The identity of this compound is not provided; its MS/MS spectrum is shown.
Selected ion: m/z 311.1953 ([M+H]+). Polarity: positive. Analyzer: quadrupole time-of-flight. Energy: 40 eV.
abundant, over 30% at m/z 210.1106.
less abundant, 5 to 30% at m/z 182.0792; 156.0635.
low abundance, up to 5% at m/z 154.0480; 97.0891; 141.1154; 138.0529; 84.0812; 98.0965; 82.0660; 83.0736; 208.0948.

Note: [M+H]+ assumed; M = 311.1953 - 1.0073 = 310.1880 Da.
Taking C14H25F3N2O2 from the 21 candidates at 10 ppm (+3.9 ppm error, RDBE 2).
Major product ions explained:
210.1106 C9H15F3NO+, loss of C5H11NO
182.0792 C7H11F3NO+, loss of C7H15NO
156.0635 C5H9F3NO+, loss of C9H17NO
154.0480 C5H7F3NO+, loss of C9H19NO
97.0891 C6H11N+, loss of C8H15F3NO2
Parts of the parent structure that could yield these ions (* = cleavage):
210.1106 *C1CCN(CC(C)(O)C(F)(F)F)CC1
97.0891 *CN1CCC(*)CC1
With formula C14H25F3N2O2, the structure that explains the spectrum is CC1COCCN1C1CCN(CC(C)(O)C(F)(F)F)CC1.
